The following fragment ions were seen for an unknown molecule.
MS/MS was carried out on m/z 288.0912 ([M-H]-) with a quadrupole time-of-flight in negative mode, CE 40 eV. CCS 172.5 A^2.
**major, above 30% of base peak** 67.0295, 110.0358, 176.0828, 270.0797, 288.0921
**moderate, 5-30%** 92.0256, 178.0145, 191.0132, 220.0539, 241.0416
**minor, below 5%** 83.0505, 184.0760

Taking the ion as [M-H]-, the neutral mass is 288.0912 + 1.0073 = 289.0985 Da.
Q: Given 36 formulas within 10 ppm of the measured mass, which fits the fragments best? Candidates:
C15H16ClN3O +1.0 ppm, 98%
C13H12FN5O2 +3.4 ppm, 94%
C13H15N5OS -4.3 ppm, 98%
C8H15N7O3S +9.6 ppm, 94%
Both C15H16ClN3O and C13H15N5OS account for the product ions equally. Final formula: C15H16ClN3O (+1.0 ppm, RDBE 9).
Going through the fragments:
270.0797 C15H13ClN3-, loss of water (H2O)
220.0539 C12H11ClNO-, loss of C3H4N2
191.0132 C10H6ClNO-, loss of C5H9N2
176.0828 C9H10N3O-, loss of C6H5Cl
110.0358 C4H4N3O-, loss of C11H11Cl
92.0256 C4H2N3-, loss of C11H13ClO
67.0295 C3H3N2-, loss of C12H12ClNO
Cleavage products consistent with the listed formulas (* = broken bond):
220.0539 *C(=O)NC1(c2cccc(Cl)c2)CCCC1
176.0828 *C1(NC(=O)c2cc[nH]n2)CCCC1
110.0358 *NC(=O)c1cc[nH]n1
67.0295 *c1cc[nH]n1
Everything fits O=C(NC1(c2cccc(Cl)c2)CCCC1)c1cc[nH]n1, a C15H16ClN3O molecule.
